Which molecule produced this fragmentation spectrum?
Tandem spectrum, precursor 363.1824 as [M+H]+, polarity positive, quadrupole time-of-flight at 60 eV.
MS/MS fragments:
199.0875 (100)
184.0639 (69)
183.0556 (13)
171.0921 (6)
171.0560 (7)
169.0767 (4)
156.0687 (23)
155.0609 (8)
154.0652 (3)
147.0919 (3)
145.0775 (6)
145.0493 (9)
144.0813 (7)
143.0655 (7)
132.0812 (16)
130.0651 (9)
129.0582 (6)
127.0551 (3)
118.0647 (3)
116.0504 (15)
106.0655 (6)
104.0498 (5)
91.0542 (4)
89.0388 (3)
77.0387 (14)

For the [M+H]+ case the neutral comes to 363.1824 - 1.0073 = 362.1751 Da.
Accurate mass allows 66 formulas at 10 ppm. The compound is C21H22N4O2 (+2.3 ppm, 13 rings plus double bonds).
Breaking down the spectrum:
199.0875 C12H11N2O+, loss of C9H12N2O
184.0639 C11H8N2O+, loss of C10H15N2O
183.0556 C11H7N2O+, loss of C10H16N2O
156.0687 C10H8N2+, loss of C11H15N2O2
132.0812 C9H10N+, loss of C12H13N3O2
116.0504 C8H6N+, loss of C13H17N3O2
77.0387 C6H5+, loss of C15H18N4O2; phenyl
Spectrum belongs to 5-ethyl-N-{4-[(methylcarbamoyl)methyl]phenyl}-1-phenyl-1H-pyrazole-4-carboxamide (C21H22N4O2); structure given as CCc1c(C(=O)Nc2ccc(CC(=O)NC)cc2)cnn1-c1ccccc1.
